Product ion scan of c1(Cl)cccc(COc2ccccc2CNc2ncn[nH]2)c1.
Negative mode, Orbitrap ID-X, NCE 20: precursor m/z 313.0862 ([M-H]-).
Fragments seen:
{"peaks": [[82.0279, 69], [141.0105, 88], [171.0667, 1000], [173.0823, 21], [187.0615, 135], [207.0434, 127], [313.0852, 221]]}
